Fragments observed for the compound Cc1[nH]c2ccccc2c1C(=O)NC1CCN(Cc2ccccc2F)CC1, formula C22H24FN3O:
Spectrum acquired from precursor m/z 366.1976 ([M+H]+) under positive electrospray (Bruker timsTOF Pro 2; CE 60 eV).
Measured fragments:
strong (>30%): 130.0657 158.0605
medium (5-30%): 103.0549 109.0455
weak (<5%): 77.0395 128.0500
